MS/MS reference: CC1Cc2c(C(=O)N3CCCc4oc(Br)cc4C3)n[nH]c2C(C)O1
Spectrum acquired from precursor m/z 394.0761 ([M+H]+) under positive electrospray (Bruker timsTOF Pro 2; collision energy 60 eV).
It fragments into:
198.976 19
179.082 66
170.981 16
135.056 100
120.058 10
119.050 14
92.062 39
91.055 59
